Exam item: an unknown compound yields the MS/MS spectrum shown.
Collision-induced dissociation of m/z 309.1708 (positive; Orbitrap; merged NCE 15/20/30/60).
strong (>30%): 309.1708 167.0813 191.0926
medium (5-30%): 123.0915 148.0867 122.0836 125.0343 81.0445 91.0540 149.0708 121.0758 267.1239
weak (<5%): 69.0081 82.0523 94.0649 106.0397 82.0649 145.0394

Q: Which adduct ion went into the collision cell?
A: [M+H]+
Q: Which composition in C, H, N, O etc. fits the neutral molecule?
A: C18H20N4O
Q: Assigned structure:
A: CC(Cc1noc(-c2cnc3n2CCCC3)n1)c1ccccc1
